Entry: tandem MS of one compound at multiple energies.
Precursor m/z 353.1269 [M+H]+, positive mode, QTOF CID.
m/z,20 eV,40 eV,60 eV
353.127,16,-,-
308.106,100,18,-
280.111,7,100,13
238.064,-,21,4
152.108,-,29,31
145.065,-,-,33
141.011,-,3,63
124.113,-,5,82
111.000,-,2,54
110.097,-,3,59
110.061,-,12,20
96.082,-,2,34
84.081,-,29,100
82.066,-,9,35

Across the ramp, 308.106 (C16H19ClNO3+) is the base peak at the low end and 84.081 (C5H10N+) at the high end.
fragments: 308.106 C16H19ClNO3+, 280.111 C15H19ClNO2+, 238.064 C12H13ClNO2+, 152.108 C9H14NO+, 145.065 C10H9O+, 141.011 C7H6ClO+, 124.113 C8H14N+, 111.000 C6H4Cl+
formula: C17H21ClN2O4
name: rac-(2R,5S)-5-[4-(2-chlorophenoxy)piperidine-1-carbonyl]oxolane-2-carboxamide
smiles: NC(=O)C1CCC(C(=O)N2CCC(Oc3ccccc3Cl)CC2)O1
